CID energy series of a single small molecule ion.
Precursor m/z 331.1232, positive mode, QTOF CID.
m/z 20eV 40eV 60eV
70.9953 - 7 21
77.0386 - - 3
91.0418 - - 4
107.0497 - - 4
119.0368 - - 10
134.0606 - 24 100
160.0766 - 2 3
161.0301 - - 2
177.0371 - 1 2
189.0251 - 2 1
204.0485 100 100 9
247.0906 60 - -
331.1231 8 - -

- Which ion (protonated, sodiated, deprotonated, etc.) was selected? [M+H]+
- Which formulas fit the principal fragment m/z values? 247.0906 C13H15N2OS+, 204.0485 C11H10NOS+
- Best-fit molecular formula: C16H18N4O2S
- Connectivity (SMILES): C(c1noc(C)n1)N(C)Cc1csc(-c2cccc(OC)c2)n1
- Name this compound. {[2-(3-methoxyphenyl)-1,3-thiazol-4-yl]methyl}(methyl)[(5-methyl-1,2,4-oxadiazol-3-yl)methyl]amine
